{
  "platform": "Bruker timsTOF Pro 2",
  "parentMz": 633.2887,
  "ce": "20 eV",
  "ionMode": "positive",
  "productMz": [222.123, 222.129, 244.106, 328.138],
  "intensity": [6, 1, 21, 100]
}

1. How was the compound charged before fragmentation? [2M+Na]+
2. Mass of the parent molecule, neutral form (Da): 305.1488
3. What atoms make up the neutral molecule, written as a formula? C14H19N5O3
4. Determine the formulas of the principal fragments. 328.138 C14H19N5NaO3+, 244.106 C11H15N3NaO2+, 222.123 C11H16N3O2+
5. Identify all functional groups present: tertiary amine, pyrrolidine, pyrimidine
6. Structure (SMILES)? Cc1nc(C2CCCN2Cc2cc(=O)n(C)c(=O)n2C)no1
